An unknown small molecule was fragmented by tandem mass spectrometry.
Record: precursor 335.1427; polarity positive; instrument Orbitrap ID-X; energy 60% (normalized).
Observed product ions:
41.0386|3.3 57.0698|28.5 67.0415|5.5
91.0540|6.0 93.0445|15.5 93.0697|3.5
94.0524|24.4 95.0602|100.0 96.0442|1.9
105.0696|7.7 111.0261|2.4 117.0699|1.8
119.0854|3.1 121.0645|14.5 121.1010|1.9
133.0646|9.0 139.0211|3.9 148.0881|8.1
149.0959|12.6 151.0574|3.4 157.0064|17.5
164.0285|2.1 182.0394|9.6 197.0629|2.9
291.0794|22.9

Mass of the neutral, [M+H]+ basis: 335.1427 - 1.0073 = 334.1354 Da
5 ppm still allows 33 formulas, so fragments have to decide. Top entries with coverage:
C17H22N2O3S +0.9 ppm, 100%
C14H23FN2O4S -2.5 ppm, 93%
C11H23N6O2PS +4.0 ppm, 93%
Fragment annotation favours C17H22N2O3S, with a +0.9 ppm error and RDBE of 8.
Major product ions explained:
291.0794 C14H15N2O3S+, loss of C3H8
157.0064 C5H5N2O2S+, loss of C12H18O
95.0602 C5H7N2+, loss of C12H16O3S
94.0524 C5H6N2+, loss of C12H17O3S
57.0698 C4H9+, loss of C13H14N2O3S; butyl cation
Which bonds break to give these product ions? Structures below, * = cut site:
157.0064 *S(=O)(=O)Nc1ccncc1
95.0602 *Nc1ccncc1
94.0524 *Nc1ccncc1
57.0698 *C(C)(C)C
With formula C17H22N2O3S, the structure that explains the spectrum is S(=O)(=O)(Nc1ccncc1)c1cc(C(C)(C)C)ccc1OCC.
